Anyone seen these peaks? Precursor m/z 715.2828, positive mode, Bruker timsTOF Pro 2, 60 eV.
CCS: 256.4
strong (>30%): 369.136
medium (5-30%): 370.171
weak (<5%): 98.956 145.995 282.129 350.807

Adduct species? [2M+Na]+. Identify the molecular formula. C17H22N4O2S. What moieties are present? amide; methoxy; benzene ring; piperidine. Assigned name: 3-{1-[5-(4-methoxyphenyl)-1,3,4-thiadiazol-2-yl]piperidin-3-yl}propanamide. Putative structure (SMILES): COc1ccc(-c2nnc(N3CCCC(CCC(N)=O)C3)s2)cc1.
